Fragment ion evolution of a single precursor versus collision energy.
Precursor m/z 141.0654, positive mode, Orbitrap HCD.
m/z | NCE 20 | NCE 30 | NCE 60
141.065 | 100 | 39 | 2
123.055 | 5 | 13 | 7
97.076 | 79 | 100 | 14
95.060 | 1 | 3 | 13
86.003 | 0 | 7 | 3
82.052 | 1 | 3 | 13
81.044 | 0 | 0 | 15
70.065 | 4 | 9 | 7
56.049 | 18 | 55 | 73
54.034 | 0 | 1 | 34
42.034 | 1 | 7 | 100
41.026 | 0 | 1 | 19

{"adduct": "[M+H]+", "fragments": "123.055 C6H7N2O+; 97.076 C5H9N2+; 95.060 C5H7N2+; 82.052 C4H6N2+; 81.044 C4H5N2+", "formula": "C6H8N2O2", "name": "1,4-dimethyl-1H-pyrazole-5-carboxylic acid", "smiles": "Cc1cnn(C)c1C(=O)O"}
